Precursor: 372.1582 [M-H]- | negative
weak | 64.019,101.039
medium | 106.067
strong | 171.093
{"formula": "C20H19N7O", "groups": "amide; benzene ring; pyrazole", "smiles": "Cc1ccc(-n2nc(C(=O)NC(c3ccccc3)c3nnn[nH]3)cc2C)cc1", "instrument": "Bruker timsTOF Pro 2", "collision_energy": "40 eV", "ccs": "208.6"}
